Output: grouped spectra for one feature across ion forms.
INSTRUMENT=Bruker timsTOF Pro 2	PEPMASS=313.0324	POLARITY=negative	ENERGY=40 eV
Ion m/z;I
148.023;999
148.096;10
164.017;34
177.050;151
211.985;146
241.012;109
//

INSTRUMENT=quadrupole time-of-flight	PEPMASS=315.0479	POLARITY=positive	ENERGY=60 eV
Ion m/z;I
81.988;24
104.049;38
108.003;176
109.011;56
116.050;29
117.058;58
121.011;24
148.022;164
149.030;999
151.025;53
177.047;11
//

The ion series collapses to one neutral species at 314.0397 from 313.0324 as [M-H]-, 314.0406 from 315.0479 as [M+H]+.
What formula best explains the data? C12H14N2O4S2. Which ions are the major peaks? from the [M-H]- precursor, 241.012 C9H9N2O2S2-, 211.985 C8H6NO2S2-, 148.023 C8H6NS-. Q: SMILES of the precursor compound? s1c(C)nc2ccc(S(=O)(=O)N(C)C(C)C(=O)O)cc12.
